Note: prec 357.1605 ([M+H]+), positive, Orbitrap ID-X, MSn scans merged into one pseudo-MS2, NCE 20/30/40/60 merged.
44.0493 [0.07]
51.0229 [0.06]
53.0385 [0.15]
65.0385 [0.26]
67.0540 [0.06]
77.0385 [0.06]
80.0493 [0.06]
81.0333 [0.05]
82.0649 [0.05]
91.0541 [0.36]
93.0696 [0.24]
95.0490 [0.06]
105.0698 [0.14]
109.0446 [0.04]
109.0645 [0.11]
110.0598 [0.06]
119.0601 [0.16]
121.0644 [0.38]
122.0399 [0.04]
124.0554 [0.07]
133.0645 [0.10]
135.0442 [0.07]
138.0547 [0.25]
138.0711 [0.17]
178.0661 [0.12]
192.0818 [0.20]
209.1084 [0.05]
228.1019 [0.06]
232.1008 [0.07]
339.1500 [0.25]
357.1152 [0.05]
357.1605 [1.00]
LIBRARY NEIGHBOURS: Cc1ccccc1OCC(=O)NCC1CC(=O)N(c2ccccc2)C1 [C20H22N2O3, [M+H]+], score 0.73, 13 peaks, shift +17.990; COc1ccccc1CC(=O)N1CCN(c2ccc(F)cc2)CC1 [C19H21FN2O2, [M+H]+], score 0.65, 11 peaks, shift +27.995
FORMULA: C20H21FN2O3
PRECURSOR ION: C20H22FN2O3+
SMILES: Cc1ccc(OCC(=O)NCC2CC(=O)N(c3ccc(F)cc3)C2)cc1
